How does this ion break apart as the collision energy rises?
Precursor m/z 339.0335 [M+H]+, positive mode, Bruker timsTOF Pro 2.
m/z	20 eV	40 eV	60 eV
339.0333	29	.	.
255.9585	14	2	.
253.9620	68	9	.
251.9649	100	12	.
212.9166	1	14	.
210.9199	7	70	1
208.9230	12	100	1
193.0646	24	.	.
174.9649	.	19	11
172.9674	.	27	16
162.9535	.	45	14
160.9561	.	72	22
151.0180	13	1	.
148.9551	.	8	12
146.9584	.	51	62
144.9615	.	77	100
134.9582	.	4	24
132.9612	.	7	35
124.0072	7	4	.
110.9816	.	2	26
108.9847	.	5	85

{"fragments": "251.9649 C8H8Cl2NO2S+, 208.9230 C6H3Cl2O2S+, 193.0646 C6H13N2O3S+, 108.9847 C6H2Cl+", "formula": "C12H16Cl2N2O3S", "smiles": "CC(C)NC(=O)C(C)NS(=O)(=O)c1c(Cl)cccc1Cl"}
